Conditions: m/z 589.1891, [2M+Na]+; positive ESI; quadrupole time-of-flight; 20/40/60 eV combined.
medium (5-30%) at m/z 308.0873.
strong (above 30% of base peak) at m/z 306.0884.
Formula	C12H17N3O3S
Fragments	306.0884 C12H17N3NaO3S+
